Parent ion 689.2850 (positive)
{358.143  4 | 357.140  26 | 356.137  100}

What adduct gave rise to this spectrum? [2M+Na]+
What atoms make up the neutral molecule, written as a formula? C20H19N3O2
Main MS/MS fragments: 356.137 C20H19N3NaO2+
Instrument: Bruker timsTOF Pro 2
Collision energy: stepped 20/40/60 eV
Collision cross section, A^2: 247.7
